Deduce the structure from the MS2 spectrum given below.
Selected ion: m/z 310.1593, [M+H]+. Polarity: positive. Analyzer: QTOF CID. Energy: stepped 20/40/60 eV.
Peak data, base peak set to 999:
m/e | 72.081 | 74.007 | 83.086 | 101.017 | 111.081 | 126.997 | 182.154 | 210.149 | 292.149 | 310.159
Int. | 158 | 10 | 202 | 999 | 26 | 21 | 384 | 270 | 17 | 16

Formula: C15H23N3O2S
Groups: amide; thiazole
Smiles: CC(C)C(NC(=O)C1CCCCC1)C(=O)Nc1nccs1
Name: 2-(cyclohexylformamido)-3-methyl-N-(1,3-thiazol-2-yl)butanamide
